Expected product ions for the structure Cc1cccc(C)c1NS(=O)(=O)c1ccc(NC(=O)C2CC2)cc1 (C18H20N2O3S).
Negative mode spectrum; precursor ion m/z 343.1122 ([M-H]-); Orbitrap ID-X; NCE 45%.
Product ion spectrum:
m/z (Th) | abundance | label
92.0500 | 2 | C6H6N-
120.0814 | 2 | C8H10N-
122.0241 | 13 | 
159.0681 | 25 | C10H9NO-
160.0759 | 96 | C10H10NO-
175.0630 | 15 | 
176.0709 | 6 | 
223.0297 | 3 | 
224.0377 | 100 | C10H10NO3S-
279.1495 | 2 | 
343.1111 | 18 | C18H19N2O3S-
